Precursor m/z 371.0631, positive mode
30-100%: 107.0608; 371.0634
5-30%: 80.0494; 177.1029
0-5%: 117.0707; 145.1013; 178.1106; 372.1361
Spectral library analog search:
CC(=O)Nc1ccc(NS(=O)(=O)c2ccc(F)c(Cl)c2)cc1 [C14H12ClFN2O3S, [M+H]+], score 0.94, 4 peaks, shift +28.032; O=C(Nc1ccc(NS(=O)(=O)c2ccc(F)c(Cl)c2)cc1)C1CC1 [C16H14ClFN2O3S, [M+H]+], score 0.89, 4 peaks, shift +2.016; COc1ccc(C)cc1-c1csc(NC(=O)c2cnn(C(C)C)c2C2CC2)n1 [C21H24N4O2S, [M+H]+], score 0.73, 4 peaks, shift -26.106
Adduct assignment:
[M+H]+
Which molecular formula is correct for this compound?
C16H16ClFN2O3S
Functional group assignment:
amide; aniline nitrogen; sulfonamide; benzene ring; aryl fluoride; aryl chloride
Structure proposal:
CC(C)C(=O)Nc1ccc(NS(=O)(=O)c2ccc(F)c(Cl)c2)cc1
MS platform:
Bruker timsTOF Pro 2
CE:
stepped 20/40/60 eV
CCS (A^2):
190.8
